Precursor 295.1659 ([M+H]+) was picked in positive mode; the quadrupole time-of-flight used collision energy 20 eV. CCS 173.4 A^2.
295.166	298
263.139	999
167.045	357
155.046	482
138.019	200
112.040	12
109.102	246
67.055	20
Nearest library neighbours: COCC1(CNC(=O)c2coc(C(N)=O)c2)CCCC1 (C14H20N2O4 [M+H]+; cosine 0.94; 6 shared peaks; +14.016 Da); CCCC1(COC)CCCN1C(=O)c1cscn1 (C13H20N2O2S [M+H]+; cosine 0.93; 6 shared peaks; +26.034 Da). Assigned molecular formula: C15H22N2O4. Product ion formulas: 263.139 C14H19N2O3+, 167.045 C7H7N2O3+, 155.046 C6H7N2O3+. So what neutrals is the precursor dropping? CH4O (methanol) to 263.139. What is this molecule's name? N2-{[1-(methoxymethyl)cyclohexyl]methyl}furan-2,4-dicarboxamide. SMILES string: COCC1(CNC(=O)c2cc(C(N)=O)co2)CCCCC1.
